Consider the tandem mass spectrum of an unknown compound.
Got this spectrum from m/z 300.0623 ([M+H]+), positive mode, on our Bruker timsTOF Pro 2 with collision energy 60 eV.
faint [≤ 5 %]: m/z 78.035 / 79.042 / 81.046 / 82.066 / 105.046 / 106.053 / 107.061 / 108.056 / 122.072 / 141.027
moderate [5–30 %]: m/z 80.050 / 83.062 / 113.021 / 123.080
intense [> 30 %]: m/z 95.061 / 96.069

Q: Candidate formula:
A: C12H11F2N3O2S
Q: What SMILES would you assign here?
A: Cc1cc(C)nc(NS(=O)(=O)c2cc(F)cc(F)c2)n1
